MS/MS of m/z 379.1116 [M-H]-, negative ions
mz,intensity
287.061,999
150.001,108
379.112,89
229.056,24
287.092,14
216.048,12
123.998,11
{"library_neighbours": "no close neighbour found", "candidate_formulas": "C13H24N4O5S2 (+0.2 ppm), C18H18F2N2O5 (+1.3 ppm), C21H20N2O3S (-1.5 ppm), C13H28Cl2FN2O3P (-2.6 ppm); 70 CHNOPSFCl formulas within 5 ppm", "formula": "C21H20N2O3S", "fragments": "150.001 C7H4NOS-", "groups": "amide; methoxy; thioether; benzene ring; pyridine", "smiles": "COc1ccc(OCC(=O)Nc2ccc(SCc3cccnc3)cc2)cc1", "instrument": "Orbitrap ID-X", "collision_energy": "20% (normalized)"}
